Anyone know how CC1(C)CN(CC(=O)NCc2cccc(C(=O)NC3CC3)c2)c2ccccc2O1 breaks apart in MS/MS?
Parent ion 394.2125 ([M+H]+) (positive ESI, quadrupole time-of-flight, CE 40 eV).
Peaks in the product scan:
**Minor (below 5%)** 122.061 [C7H8NO+] 145.066 [C10H9O+] 160.077 [C10H10NO+] 161.084 [C10H11NO+] 163.100 [C10H13NO+] 174.092 [C11H12NO+] 309.162 [C19H21N2O2+] 337.156 [C20H21N2O3+]
**Moderate (5-30%)** 120.045 [C7H6NO+] 134.061 [C8H8NO+] 148.076 [C9H10NO+]
**Major (above 30% of base peak)** 176.108 [C11H14NO+]
Collision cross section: 196.1
